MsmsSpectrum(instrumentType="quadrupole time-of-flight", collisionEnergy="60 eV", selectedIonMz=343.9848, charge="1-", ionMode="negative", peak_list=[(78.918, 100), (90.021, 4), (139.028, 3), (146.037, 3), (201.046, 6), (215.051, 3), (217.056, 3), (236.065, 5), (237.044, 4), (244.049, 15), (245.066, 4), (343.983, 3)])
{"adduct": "[M-H]-", "neutral_mass": "344.9913", "formula": "C15H9BrFN3O", "precursor_ion": "C15H8BrFN3O-", "fragments": "244.049 C15H6N3O-, 78.918 Br-", "groups": "benzene ring; pyridine; pyrimidine; aryl fluoride; aryl bromide", "smiles": "O=c1[nH]c(C=Cc2ccc(Br)c(F)c2)nc2cnccc12"}
